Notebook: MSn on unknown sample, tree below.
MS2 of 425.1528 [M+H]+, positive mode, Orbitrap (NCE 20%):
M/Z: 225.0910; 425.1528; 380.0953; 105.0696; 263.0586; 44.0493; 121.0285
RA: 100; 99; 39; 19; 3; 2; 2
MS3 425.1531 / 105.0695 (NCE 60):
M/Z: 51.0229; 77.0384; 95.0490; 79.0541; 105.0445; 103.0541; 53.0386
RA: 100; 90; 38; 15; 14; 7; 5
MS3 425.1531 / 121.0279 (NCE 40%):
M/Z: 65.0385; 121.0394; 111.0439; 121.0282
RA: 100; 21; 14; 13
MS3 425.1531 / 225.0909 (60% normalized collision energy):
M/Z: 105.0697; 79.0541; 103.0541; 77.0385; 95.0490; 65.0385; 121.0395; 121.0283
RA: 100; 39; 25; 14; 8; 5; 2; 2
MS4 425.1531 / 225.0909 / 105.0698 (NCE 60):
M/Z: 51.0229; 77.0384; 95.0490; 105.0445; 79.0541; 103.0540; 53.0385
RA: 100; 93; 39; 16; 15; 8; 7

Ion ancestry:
C23H25N2O4S+, minus C15H16N2O4S gives C8H9+
C23H25N2O4S+, minus C16H20N2O2S gives C7H5O2+
C23H25N2O4S+, minus C8H12N2O2S gives C15H13O2+, minus C7H4O2 gives C8H9+
{"formula": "C23H24N2O4S", "smiles": "O=S(=O)(c1ccc(NC(=O)c2ccc(OCCc3ccccc3)cc2)cc1)N(C)C", "name": "N-{4-[(dimethylamino)sulfonyl]phenyl}-4-(2-phenylethoxy)benzamide"}
